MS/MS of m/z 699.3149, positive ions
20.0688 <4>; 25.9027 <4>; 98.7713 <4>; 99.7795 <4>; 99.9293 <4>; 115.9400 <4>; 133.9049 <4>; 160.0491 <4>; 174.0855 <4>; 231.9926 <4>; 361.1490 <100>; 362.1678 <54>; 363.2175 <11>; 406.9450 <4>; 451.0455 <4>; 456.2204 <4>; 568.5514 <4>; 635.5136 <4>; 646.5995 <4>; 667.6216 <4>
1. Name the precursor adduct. [2M+Na]+
2. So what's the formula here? C20H22N2O3
3. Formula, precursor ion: C40H44N4NaO6+
4. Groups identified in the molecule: amide, benzene ring
5. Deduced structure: CNC(=O)C1(C(=O)NC(C)c2ccccc2Oc2ccccc2)CC1
6. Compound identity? N'1-methyl-N1-[1-(2-phenoxyphenyl)ethyl]cyclopropane-1,1-dicarboxamide
7. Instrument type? Bruker timsTOF Pro 2
8. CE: 40 eV
9. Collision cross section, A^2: 279.6
